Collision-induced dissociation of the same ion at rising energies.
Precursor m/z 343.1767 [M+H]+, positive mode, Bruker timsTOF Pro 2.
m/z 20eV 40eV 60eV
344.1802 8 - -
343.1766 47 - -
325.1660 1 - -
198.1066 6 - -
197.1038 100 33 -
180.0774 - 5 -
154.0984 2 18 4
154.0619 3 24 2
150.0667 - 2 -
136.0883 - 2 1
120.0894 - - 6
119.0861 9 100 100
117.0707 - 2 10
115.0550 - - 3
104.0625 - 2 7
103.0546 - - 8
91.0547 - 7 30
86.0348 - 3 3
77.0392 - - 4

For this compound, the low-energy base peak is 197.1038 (C8H13N4O2+) and the high-energy base peak is 119.0861 (C9H11+).
{"fragments": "197.1038 C8H13N4O2+; 154.0984 C7H12N3O+; 154.0619 C6H8N3O2+; 119.0861 C9H11+; 117.0707 C9H9+; 91.0547 C7H7+", "formula": "C18H22N4O3", "smiles": "Cc1ccc(C)c(CC(=O)N2CC3COCC3(c3nnc(N)o3)C2)c1"}
